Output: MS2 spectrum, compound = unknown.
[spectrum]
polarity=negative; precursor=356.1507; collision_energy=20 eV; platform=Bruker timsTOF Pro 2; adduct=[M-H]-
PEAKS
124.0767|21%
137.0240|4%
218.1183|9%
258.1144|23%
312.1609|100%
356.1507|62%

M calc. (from [M-H]-): 356.1507 + 1.0073 = 357.1580 Da
Against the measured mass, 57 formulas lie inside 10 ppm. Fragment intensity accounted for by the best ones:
C13H23N7O3S -0.9 ppm, 100%
C20H23NO5 +1.0 ppm, 100%
C17H24FNO6 -2.2 ppm, 100%
C14H24N5O4P +3.9 ppm, 100%
C13H20FN7O4 +5.3 ppm, 100%
Fragment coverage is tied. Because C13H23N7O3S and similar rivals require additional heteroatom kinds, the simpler C20H23NO5 is chosen (+1.0 ppm; RDBE 10).
Subformula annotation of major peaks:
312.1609 C19H22NO3-, loss of carbon dioxide (CO2)
258.1144 C15H16NO3-, loss of C5H6O2
218.1183 C13H16NO2-, loss of C7H6O3
137.0240 C7H5O3-, loss of C13H17NO2
124.0767 C7H10NO-, loss of C13H12O4
The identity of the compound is Cc1oc(CN(C)C(=O)C2CCCOC2c2ccccc2)cc1C(=O)O, formula C20H23NO5.
Note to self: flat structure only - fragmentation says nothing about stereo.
